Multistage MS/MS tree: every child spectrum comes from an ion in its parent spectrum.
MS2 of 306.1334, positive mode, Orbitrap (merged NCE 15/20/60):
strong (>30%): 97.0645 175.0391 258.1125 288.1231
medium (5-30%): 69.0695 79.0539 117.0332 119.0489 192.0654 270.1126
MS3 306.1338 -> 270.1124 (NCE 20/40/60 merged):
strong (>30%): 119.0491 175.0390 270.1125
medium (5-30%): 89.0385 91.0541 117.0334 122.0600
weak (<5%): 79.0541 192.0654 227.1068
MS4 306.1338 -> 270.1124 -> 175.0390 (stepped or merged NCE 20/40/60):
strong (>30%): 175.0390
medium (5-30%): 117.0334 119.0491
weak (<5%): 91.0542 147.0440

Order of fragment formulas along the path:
C16H20NO5+ -(H4O2)-> C16H16NO3+ -(C6H9N)-> C10H7O3+
1. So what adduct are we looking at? [M+H]+
2. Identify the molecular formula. C16H19NO5
3. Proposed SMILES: O(C)c1cccc2cc(C(=O)NCC3(O)CCOCC3)oc12
